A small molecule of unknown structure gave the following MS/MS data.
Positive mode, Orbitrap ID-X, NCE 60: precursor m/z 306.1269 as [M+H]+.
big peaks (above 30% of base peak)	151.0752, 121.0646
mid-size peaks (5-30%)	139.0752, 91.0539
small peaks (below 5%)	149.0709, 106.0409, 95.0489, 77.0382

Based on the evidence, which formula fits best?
C15H19N3O2S
Substance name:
N-[(2,4-dimethoxyphenyl)methyl]-5-methyl-2-(methylsulfanyl)pyrimidin-4-amine
Q: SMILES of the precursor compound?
c1nc(SC)nc(NCc2ccc(OC)cc2OC)c1C
